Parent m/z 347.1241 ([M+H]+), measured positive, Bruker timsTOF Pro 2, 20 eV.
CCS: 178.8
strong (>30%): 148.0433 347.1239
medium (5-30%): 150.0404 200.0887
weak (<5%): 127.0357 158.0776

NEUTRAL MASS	346.1163
PRECURSOR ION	C15H21F2N2O3S+
FORMULA	C15H20F2N2O3S
GROUPS	amide, tertiary amine, benzene ring, aryl fluoride
SMILES	CN(Cc1ccc(F)cc1F)C(=O)CC1CS(=O)(=O)CCN1C
NAME	N-[(2,4-difluorophenyl)methyl]-N-methyl-2-(4-methyl-1,1-dioxo-1lambda6-thiomorpholin-3-yl)acetamide
